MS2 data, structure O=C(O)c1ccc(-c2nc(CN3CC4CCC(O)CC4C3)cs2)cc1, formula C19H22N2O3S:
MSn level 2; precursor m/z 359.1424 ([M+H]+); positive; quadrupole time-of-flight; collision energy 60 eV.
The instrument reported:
s 30-100%	70.9953 148.0399 218.0272 [C11H8NO2S+]
m 5-30%	94.0660 [C6H8N+] 95.0859 [C7H11+] 122.0975 [C8H12N+] 154.1241 [C9H16NO+] 206.0269 [C10H8NO2S+]
CCS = 192.2
